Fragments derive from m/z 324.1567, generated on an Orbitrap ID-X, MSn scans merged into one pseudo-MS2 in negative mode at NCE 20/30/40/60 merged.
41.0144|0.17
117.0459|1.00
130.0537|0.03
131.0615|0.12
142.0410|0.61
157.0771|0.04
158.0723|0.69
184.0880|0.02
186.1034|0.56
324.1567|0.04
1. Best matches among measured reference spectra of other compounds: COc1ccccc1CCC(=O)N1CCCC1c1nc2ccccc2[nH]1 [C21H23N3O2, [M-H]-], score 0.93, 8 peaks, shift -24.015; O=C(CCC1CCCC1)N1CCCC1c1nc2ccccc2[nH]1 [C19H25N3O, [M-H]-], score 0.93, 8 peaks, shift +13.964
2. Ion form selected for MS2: [M-H]-
3. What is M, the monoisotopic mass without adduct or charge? 325.1651
4. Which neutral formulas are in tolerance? C11H19F4N7 (+0.5 ppm), C13H25F2N3O2S (+1.3 ppm), C10H24ClN7O3 (+3.3 ppm), C16H19N7O (-3.5 ppm), C13H28NO6P (-4.5 ppm); 17 CHNOPSFCl formulas within 5 ppm
5. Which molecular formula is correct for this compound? C16H19N7O
6. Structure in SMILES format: O=C(CCCn1cnnn1)N1CCCC1c1nc2ccccc2[nH]1
